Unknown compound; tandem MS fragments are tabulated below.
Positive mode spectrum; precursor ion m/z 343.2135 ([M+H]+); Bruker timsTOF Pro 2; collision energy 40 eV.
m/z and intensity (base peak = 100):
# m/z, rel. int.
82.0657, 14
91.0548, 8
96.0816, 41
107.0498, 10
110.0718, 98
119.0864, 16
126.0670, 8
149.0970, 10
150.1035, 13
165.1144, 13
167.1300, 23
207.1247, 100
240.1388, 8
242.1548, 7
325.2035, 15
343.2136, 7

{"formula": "C19H26N4O2", "smiles": "CC(C)c1cccc(OCC(=O)N2CCC(c3nncn3C)CC2)c1", "name": "1-[4-(4-methyl-4H-1,2,4-triazol-3-yl)piperidin-1-yl]-2-[3-(propan-2-yl)phenoxy]ethan-1-one"}
